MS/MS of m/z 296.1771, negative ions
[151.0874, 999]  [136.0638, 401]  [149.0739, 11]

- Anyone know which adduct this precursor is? [M-H]-
- Formulas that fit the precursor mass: C18H23N3O (+0.9 ppm), C8H21F2N9O (+2.2 ppm), C15H24FN3O2 (-3.0 ppm), C12H28ClN3O3 (+8.3 ppm); 15 CHNOPSFCl formulas within 10 ppm
- Formula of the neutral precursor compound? C18H23N3O
- How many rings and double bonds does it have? 9
- Which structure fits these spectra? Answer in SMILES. Cc1cccc(Cn2nc(C(C)(C)C)c(CCC#N)c2O)c1
- Instrument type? Bruker timsTOF Pro 2
- Which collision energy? 60 eV
- CCS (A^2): 179.8
